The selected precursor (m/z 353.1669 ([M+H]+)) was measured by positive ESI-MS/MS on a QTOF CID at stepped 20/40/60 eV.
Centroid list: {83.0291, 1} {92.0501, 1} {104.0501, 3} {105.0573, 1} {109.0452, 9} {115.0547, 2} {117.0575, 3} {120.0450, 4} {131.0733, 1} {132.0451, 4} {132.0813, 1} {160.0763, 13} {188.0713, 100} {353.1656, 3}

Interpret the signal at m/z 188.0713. C11H10NO2+. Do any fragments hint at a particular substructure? 109.0452 = fluorobenzyl. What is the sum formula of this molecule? C21H21FN2O2. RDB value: 12. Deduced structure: c1cccc(F)c1CN(C(=O)c1ccc(N2CCCC2=O)cc1)C1CC1.
